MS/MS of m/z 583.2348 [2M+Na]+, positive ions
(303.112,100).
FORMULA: C14H17FN2O3
PRECURSOR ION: C28H34F2N4NaO6+
RDBE: 7
INSTRUMENT: Bruker timsTOF Pro 2
COLLISION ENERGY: 20/40/60 eV combined
CCS: 242.1
